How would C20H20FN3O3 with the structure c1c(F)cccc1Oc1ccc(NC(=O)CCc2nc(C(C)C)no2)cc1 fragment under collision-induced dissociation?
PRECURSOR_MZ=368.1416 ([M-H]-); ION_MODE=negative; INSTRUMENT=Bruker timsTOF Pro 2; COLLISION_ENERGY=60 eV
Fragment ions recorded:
strong (>30%): 107.038
medium (5-30%): 162.055 [C9H8NO2-] 144.046 [C9H6NO-] 134.026 95.026 [C4H3N2O-] 78.036
weak (<5%): 202.068 [C12H9FNO-] 162.058 161.051 161.046 160.040 [C9H6NO2-] 159.033 118.031 118.029 [C7H4NO-] 96.010
